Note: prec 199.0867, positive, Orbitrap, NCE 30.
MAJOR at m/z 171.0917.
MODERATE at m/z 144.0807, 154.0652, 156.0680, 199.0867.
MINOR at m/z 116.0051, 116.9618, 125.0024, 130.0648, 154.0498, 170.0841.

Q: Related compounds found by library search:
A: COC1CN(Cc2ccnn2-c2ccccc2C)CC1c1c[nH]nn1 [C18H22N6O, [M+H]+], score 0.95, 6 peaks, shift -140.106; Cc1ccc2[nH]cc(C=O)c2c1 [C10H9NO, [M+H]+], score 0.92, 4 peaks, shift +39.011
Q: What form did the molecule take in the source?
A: [M+H-H2O]+
Q: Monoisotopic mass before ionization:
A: 216.0899
Q: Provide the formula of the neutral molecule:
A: C12H12N2O2
Q: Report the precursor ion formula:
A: C12H11N2O+
Q: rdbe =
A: 8
Q: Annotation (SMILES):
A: Cn1nc(C2CC2C(=O)O)c2ccccc21
